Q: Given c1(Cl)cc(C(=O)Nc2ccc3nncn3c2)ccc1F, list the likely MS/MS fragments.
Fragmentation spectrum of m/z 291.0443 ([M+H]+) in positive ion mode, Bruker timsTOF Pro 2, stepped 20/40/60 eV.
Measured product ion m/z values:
81.0455 43
107.0483 45
108.0561 162
108.9843 39 C6H2Cl+
109.0402 26
128.9907 196 C6H3ClF+
134.0593 47
135.0669 39 C6H7N4+
136.0512 67
156.9856 222 C7H3ClFO+
156.9973 40
161.0465 35 C7H5N4O+
291.0453 999 C13H9ClFN4O+
CCS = 168.3
